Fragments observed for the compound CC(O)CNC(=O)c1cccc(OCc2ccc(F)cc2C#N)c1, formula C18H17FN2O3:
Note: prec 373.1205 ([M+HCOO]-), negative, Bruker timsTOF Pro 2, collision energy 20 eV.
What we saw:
productMz: [176.0721, 206.0825, 307.1084, 327.1151]
y: [33, 24, 100, 57]
ann: ["C10H10NO2-", "C11H12NO3-", "C18H15N2O3-", "C18H16FN2O3-"]
Ion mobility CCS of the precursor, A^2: 183.8
